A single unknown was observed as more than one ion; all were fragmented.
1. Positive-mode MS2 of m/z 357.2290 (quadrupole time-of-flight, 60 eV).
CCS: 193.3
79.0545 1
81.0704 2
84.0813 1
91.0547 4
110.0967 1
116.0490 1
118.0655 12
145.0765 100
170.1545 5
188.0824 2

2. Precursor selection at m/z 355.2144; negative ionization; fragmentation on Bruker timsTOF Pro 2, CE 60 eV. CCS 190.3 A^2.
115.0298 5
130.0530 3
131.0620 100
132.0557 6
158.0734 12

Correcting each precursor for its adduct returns 356.2217 from 357.2290 as [M+H]+, 356.2217 from 355.2144 as [M-H]-.
Provide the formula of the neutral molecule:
C20H28N4O2
Determine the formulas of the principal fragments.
from the [M+H]+ precursor, 170.1545 C10H20NO+, 145.0765 C9H9N2+, 118.0655 C8H8N+, 91.0547 C7H7+
What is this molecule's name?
N-[(4-methyl-1H-1,3-benzodiazol-2-yl)methyl]-3-(oxan-2-yl)piperidine-1-carboxamide
Identify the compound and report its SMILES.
Cc1cccc2[nH]c(CNC(=O)N3CCCC(C4CCCCO4)C3)nc12
